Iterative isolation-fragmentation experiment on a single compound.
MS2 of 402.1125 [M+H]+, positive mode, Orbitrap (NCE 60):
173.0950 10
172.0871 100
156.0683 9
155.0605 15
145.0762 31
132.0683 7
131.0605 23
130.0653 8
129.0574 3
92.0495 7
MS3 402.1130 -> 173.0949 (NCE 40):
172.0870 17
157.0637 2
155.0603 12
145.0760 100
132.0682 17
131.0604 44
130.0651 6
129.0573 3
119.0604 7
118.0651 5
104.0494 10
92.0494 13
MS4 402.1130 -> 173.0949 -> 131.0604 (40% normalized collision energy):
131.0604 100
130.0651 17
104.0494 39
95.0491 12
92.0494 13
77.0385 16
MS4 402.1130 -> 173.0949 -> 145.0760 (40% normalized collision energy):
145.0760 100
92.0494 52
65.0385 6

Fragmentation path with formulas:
C19H20N3O5S+ -(C9H9O5S)-> C10H11N3+ -(C2H4N)-> C8H7N2+
C19H20N3O5S+ -(C9H9O5S)-> C10H11N3+ -(CH2N)-> C9H9N2+
Neutral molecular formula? C19H19N3O5S. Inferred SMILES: COC(=O)c1ccc(S(=O)(=O)Nc2cc(C)nn2-c2ccccc2)cc1OC.
